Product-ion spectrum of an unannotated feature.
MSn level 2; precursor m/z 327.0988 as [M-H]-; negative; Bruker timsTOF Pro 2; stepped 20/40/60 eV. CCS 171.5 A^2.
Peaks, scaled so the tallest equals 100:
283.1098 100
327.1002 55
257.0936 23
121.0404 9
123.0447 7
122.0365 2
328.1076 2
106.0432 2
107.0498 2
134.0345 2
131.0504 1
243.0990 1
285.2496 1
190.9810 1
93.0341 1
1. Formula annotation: C17H16N2O5
2. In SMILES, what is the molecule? O=C(NCCc1ccc2c(c1)OCCO2)c1ccc(C(=O)O)nc1
